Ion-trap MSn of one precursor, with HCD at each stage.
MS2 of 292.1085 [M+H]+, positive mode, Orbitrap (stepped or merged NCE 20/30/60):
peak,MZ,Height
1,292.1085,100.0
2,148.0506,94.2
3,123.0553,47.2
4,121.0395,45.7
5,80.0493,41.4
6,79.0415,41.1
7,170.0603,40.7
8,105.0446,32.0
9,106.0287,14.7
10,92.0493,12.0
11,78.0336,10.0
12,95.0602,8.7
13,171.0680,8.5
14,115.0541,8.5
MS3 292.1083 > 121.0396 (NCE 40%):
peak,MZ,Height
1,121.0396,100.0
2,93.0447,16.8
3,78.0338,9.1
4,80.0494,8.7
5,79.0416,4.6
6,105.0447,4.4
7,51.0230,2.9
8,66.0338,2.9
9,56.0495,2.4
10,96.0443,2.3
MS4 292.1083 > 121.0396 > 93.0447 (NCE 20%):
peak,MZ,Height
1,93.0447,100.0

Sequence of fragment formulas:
C17H14N3O2+ -(C11H9NO)-> C6H5N2O+ -(CO)-> C5H5N2+
- Empirical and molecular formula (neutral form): C17H13N3O2
- Report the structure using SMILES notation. c1cc(C(=O)NN=Cc2c(O)ccc3ccccc23)ccn1
